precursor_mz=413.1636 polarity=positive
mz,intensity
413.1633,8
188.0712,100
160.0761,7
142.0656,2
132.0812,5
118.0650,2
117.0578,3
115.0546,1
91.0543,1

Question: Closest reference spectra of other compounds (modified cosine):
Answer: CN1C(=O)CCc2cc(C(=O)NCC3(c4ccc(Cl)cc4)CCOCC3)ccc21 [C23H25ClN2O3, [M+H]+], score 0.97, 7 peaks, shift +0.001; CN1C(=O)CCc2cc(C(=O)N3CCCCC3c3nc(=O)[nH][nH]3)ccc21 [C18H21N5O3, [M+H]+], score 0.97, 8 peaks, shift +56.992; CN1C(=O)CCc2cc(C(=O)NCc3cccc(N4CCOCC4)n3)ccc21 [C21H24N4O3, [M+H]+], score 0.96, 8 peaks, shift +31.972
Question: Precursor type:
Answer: [M+H]+
Question: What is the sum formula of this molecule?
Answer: C23H25ClN2O3
Question: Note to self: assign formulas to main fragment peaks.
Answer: 188.0712 C11H10NO2+, 160.0761 C10H10NO+, 132.0812 C9H10N+
Question: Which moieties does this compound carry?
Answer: amide, lactam, benzene ring, aryl chloride
Question: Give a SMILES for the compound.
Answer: CN1C(=O)CCc2cc(C(=O)NCC3(c4ccccc4Cl)CCOCC3)ccc21
Question: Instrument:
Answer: Bruker timsTOF Pro 2
Question: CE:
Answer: stepped 20/40/60 eV
Question: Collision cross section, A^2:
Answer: 200.1
